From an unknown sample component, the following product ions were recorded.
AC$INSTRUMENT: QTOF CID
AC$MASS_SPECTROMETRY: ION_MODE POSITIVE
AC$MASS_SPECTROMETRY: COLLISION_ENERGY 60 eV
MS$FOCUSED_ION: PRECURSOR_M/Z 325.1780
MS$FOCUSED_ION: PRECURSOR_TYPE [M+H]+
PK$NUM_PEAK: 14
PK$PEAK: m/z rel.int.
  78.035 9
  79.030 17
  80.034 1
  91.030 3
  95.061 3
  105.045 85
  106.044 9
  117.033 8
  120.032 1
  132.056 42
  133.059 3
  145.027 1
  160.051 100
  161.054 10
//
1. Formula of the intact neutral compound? C17H20N6O
2. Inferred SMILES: Cc1cc(C2CCCN(C(=O)c3c(C)nn4cccnc34)C2)n[nH]1
